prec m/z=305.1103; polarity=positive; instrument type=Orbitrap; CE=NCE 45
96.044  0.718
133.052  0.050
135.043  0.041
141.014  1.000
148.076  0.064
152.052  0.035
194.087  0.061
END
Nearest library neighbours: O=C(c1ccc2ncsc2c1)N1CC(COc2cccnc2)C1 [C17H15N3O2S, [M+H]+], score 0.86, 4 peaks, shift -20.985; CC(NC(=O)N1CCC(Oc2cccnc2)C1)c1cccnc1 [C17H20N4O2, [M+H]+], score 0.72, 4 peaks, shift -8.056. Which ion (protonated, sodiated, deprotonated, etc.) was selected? [M+H]+. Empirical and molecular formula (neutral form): C16H14F2N2O2. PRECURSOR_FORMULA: C16H15F2N2O2+. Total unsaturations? 10. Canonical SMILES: O=C(c1c(F)cccc1F)N1CC(COc2cccnc2)C1.
